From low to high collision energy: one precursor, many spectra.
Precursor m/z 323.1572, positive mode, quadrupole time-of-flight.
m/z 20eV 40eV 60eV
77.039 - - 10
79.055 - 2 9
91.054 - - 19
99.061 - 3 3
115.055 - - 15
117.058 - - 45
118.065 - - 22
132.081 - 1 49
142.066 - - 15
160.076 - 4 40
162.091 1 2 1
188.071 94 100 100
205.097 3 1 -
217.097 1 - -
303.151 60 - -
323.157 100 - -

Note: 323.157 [C17H21F2N2O2+] is the top peak at low CE, replaced by 188.071 [C11H10NO2+] once the energy is high.
Which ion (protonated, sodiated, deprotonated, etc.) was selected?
[M+H]+
Which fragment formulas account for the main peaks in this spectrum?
303.151 C17H20FN2O2+, 188.071 C11H10NO2+, 160.076 C10H10NO+, 142.066 C7H9FNO+, 132.081 C9H10N+, 118.065 C8H8N+, 117.058 C8H7N+, 115.055 C9H7+
Q: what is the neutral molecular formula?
C17H20F2N2O2
Structure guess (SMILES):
CN1C(=O)CCc2cc(C(=O)NCC3CCCC3(F)F)ccc21
